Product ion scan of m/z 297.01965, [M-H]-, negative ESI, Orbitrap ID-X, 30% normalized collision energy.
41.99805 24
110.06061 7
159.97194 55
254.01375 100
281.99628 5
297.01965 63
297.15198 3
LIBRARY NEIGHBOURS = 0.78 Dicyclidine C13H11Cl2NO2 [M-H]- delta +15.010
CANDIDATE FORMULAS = C10H8FN4O4P (+0.7 ppm), C13H12Cl2N2O2 (-2.2 ppm), C9H15O7PS (-2.3 ppm); 33 CHNOPSFCl formulas within 5 ppm
FORMULA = C13H12Cl2N2O2
PRECURSOR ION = C13H11Cl2N2O2-
SMILES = CC1(C2CC2)NC(=O)N(c2cc(Cl)cc(Cl)c2)C1=O
